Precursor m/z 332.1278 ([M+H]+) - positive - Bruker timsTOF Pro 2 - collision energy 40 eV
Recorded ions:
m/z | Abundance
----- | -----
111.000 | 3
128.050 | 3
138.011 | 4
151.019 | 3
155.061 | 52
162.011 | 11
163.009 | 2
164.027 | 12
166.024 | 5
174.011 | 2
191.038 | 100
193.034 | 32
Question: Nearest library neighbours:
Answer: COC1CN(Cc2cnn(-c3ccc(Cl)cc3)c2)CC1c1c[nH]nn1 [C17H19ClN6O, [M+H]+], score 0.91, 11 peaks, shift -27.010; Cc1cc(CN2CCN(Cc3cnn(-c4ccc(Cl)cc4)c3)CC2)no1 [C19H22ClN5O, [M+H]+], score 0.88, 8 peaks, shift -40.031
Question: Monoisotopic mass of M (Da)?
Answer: 331.1200
Question: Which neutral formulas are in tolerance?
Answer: C21H17NO3 (-1.0 ppm), C16H18ClN5O (+1.6 ppm), C11H23F2N3O2S2 (+1.7 ppm), C13H22ClN5OS (-8.6 ppm); 60 CHNOPSFCl formulas within 10 ppm
Question: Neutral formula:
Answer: C16H18ClN5O
Question: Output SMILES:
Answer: CCCCc1nnc(NCc2cnn(-c3ccc(Cl)cc3)c2)o1
